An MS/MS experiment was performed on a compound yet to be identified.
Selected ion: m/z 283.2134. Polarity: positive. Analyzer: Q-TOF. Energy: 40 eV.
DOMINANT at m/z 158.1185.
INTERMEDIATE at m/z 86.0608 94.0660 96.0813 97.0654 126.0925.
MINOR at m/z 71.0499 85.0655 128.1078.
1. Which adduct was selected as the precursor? [M+H]+
2. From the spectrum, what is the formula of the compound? C14H26N4O2
3. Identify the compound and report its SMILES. CCCn1c(C)nnc1CN1CC(OC)CC1COC
